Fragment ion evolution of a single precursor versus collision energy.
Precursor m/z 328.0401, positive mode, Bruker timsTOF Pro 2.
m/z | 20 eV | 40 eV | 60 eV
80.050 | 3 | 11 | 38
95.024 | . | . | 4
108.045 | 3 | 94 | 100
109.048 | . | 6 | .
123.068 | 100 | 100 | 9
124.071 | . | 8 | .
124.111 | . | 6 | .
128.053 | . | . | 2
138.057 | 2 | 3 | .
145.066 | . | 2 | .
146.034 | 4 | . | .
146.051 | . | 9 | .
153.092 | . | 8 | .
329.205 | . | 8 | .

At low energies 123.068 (C7H9NO+) dominates the spectrum; 108.045 (C6H6NO+) does so at high energies.
{"adduct": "[M+H]+", "fragments": "123.068 C7H9NO+, 108.045 C6H6NO+, 80.050 C5H6N+", "formula": "C14H14ClNO4S", "smiles": "COc1ccccc1NS(=O)(=O)c1cc(Cl)ccc1OC"}
